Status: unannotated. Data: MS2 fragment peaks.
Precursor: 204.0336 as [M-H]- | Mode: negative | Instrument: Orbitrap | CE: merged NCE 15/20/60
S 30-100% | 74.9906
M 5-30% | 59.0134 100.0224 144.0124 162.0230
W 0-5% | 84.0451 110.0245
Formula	C7H11NO4S
Smiles	CC(=O)NC(CSC(C)=O)C(=O)O
Name	Dacisteine
